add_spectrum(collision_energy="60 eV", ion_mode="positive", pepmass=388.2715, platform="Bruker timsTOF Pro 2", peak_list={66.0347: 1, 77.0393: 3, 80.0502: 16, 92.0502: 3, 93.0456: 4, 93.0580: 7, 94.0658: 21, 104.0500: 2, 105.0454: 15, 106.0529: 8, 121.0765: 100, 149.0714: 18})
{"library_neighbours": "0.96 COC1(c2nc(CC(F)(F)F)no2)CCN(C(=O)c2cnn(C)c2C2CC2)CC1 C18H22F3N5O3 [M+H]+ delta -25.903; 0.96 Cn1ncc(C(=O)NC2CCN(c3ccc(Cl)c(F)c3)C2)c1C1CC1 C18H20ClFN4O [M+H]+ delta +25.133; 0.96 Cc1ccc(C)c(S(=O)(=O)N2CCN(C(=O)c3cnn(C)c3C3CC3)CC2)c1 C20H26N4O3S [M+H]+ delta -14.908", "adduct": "[M+H]+", "formula": "C21H33N5O2", "precursor_ion": "C21H34N5O2+", "fragments": "149.0714 C8H9N2O+; 121.0765 C7H9N2+; 94.0658 C6H8N+", "groups": "amide; tertiary amine; piperazine; pyrazole", "smiles": "CC1CCCC(NC(=O)CN2CCN(C(=O)c3cnn(C)c3C3CC3)CC2)C1"}
